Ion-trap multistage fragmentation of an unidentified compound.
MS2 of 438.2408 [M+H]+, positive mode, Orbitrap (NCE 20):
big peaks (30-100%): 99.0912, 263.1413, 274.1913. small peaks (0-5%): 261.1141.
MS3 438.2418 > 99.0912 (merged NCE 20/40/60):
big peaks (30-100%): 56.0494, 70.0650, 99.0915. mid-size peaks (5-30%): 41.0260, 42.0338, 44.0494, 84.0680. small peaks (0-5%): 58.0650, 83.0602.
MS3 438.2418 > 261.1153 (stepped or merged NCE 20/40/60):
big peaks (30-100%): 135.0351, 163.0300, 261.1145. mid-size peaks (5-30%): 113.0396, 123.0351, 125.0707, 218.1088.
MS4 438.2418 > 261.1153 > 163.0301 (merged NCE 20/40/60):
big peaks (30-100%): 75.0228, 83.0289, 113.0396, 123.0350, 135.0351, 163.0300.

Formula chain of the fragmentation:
C23H29FN7O+ -(C18H18FN5O)-> C5H11N2+
Deduce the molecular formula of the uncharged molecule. C23H28FN7O
Structure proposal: CC(C)(C)c1ccc(NC(=O)N2CCN(Cc3nnnn3-c3ccc(F)cc3)CC2)cc1
